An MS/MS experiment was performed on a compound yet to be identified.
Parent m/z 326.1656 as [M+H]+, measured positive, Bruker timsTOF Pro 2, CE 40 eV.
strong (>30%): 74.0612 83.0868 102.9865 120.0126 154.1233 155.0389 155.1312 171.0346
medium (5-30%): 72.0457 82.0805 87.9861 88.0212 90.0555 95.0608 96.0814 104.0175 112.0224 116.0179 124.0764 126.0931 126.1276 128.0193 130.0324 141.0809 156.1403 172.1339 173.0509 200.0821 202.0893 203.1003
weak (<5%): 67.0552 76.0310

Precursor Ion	C14H24N5O2S+
Fragments	120.0126 C3H6NO2S+; 102.9865 C3H3O2S+; 74.0612 C3H8NO+
Formula	C14H23N5O2S
Groups	amide
Smiles	CC(C(=O)NC1CCCCC1)S(=O)Cc1nnnn1C1CC1
